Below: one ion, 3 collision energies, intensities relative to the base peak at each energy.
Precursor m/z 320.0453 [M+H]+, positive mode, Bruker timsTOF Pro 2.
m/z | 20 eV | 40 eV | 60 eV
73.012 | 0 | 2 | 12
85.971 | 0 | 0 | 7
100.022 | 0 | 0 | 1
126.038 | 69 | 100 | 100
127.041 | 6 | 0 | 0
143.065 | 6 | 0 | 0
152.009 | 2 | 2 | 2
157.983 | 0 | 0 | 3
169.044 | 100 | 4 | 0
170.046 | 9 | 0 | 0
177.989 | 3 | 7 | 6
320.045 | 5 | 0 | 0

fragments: 169.044 C7H9N2OS+
formula: C10H11F2N5OS2
smiles: Cc1csc(C(C)NC(=O)Nc2nnc(C(F)F)s2)n1
